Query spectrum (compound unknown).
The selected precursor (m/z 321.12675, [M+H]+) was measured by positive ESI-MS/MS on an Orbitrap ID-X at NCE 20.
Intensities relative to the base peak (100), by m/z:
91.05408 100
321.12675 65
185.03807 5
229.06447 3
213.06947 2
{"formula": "C16H20N2O3S", "smiles": "CCOC(=O)c1sc(NCCOCc2ccccc2)nc1C"}
